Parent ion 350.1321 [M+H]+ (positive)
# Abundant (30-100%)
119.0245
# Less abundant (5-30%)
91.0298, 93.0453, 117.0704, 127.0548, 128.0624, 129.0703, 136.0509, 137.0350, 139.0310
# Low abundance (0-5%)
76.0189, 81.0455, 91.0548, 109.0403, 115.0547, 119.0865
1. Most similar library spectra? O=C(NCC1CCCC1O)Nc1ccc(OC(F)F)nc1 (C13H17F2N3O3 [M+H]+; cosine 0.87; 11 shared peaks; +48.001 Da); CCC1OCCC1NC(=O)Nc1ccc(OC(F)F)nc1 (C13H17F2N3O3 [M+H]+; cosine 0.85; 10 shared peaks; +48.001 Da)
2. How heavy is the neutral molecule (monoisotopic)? 349.1238
3. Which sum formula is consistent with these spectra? C17H17F2N3O3
4. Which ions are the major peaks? 137.0350 C6H5N2O2+; 129.0703 C10H9+; 119.0245 C6H3N2O+; 117.0704 C9H9+; 93.0453 C5H5N2+
5. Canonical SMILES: O=C(Nc1ccc(OC(F)F)nc1)NC1c2ccccc2CCC1O
6. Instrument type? Bruker timsTOF Pro 2
7. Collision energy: 60 eV
8. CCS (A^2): 182.9
